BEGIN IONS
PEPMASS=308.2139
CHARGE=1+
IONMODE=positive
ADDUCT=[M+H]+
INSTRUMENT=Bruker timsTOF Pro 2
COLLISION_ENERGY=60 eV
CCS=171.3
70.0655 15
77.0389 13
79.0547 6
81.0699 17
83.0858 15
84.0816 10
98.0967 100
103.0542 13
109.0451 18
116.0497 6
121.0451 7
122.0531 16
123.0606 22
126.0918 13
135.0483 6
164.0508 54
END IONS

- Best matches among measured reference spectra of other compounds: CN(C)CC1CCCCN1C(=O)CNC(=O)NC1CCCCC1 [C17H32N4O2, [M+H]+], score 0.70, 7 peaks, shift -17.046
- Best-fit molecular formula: C17H26FN3O
- Loss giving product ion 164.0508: C8H20N2
- Translate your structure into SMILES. CC1CCCCN1C(=O)NCc1ccc(F)c(CN(C)C)c1
- Record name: N-({3-[(dimethylamino)methyl]-4-fluorophenyl}methyl)-2-methylpiperidine-1-carboxamide
